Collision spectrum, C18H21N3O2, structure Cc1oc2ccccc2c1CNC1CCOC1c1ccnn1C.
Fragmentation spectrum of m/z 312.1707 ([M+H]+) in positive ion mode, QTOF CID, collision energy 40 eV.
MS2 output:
| m/z | rel. int. |
|---|---|
| 83.0607 | 9 |
| 95.0605 | 7 |
| 113.0713 | 13 |
| 115.0544 | 6 |
| 117.0704 | 3 |
| 145.0653 | 100 |
